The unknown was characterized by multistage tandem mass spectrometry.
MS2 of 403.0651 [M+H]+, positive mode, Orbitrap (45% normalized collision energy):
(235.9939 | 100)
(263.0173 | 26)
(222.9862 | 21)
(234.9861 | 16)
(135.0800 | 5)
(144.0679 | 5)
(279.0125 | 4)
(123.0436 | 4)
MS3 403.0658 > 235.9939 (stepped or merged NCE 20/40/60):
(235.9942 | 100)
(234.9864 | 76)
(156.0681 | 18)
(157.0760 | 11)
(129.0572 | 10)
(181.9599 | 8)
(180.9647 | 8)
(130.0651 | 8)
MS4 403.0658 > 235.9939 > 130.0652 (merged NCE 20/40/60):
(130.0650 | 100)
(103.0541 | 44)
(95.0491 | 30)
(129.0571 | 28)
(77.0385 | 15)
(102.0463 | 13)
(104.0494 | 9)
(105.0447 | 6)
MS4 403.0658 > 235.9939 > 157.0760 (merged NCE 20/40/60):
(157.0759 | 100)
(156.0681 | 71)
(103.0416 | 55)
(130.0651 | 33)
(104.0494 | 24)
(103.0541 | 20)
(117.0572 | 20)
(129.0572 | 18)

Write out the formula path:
C19H20BrN2O3+ -(C9H11O3)-> C10H9BrN2+ -(Br)-> C10H9N2+
- Deduce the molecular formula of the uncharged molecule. C19H19BrN2O3
- Structural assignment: c1cc(-c2cn(CC(O)COc3ccc(OC)cc3)cn2)ccc1Br
